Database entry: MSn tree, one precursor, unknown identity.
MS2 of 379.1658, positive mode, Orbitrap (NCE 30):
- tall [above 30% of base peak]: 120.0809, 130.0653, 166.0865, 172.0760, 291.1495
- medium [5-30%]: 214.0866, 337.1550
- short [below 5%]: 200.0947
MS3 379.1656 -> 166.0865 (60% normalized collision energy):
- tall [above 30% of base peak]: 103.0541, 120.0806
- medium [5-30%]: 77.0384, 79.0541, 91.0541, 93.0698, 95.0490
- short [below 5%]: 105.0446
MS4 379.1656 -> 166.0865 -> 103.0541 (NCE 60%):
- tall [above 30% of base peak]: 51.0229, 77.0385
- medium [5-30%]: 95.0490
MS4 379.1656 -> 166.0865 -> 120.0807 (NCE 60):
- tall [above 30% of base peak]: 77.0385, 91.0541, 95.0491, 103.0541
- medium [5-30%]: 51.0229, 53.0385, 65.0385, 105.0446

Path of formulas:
C22H23N2O4+ -(C13H11NO2)-> C9H12NO2+ -(CH5NO2)-> C8H7+
C22H23N2O4+ -(C13H11NO2)-> C9H12NO2+ -(CH2O2)-> C8H10N+
Adduct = [M+H]+
Formula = C22H22N2O4
Smiles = CC(=O)c1cn(CCC(=O)NC(Cc2ccccc2)C(=O)O)c2ccccc12
Name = EiM08-13451
